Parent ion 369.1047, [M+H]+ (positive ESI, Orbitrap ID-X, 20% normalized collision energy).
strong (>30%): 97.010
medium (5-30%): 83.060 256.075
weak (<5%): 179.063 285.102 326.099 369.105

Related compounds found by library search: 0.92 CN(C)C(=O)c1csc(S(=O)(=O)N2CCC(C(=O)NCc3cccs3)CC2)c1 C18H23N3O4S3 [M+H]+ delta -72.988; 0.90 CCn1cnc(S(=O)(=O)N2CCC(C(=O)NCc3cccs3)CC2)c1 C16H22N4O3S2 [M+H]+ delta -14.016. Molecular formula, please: C15H20N4O3S2. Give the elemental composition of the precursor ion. C15H21N4O3S2+. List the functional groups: sulfone; urea; piperidine; thiophene; imidazole. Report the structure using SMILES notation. Cn1ccnc1S(=O)(=O)C1CCN(C(=O)NCc2cccs2)CC1.
